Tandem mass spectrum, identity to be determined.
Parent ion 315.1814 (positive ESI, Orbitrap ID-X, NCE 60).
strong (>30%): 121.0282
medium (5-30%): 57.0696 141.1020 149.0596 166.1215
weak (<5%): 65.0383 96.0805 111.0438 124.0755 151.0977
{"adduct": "[M+H]+", "formula": "C17H22N4O2", "smiles": "CCOc1ccc(C(=O)NCc2cc(C)nc(N(C)C)n2)cc1"}
